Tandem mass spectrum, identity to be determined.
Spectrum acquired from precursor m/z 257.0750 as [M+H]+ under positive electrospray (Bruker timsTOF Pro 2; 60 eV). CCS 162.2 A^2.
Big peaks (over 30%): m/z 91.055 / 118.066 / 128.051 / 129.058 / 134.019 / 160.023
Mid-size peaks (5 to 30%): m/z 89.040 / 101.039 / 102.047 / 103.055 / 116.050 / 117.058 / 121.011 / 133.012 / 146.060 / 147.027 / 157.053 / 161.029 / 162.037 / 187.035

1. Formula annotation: C14H12N2OS
2. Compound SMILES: O=C1Cc2cc(-c3csc(C4CC4)n3)ccc2N1
